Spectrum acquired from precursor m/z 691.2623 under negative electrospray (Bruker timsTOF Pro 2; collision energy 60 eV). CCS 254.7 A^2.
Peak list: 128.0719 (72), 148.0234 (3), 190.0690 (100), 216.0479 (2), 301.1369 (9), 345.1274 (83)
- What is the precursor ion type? [2M-H]-
- Suggest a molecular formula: C18H22N2O3S
- how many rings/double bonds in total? 9
- Can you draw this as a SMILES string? CC1(C(=O)O)CCN(C(=O)CCCCc2nc3ccccc3s2)C1
